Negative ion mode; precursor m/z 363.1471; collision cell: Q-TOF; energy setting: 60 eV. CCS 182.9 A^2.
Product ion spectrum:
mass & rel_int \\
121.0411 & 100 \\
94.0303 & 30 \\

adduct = [M-H]-
formula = C20H20N4O3
fragments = 121.0411 C6H5N2O-
smiles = CCN(Cc1ccc2[nH]ccc2c1)C(=O)Nc1ccc2c(c1)NC(=O)CO2
